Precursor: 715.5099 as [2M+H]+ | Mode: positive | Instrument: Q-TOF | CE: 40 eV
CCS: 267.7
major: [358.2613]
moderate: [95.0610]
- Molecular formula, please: C20H31N5O
- Molecular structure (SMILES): Cn1cncc1CN1CCCC(Cc2nc(C3CCCCCC3)no2)C1
